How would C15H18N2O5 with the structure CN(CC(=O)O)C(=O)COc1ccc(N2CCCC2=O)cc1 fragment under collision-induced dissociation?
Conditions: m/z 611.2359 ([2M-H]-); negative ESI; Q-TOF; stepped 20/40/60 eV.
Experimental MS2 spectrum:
Peak,Ion m/z,Intensity
1,160.077,21
2,176.072,999
3,188.072,53
4,216.066,58
5,305.115,951
Collision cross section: 227.9
